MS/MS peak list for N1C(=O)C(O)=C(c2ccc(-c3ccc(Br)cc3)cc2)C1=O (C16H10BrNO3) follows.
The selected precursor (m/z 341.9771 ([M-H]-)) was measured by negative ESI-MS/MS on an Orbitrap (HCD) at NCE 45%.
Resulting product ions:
341.976 4
297.986 2
270.975 100
269.991 8
78.918 43
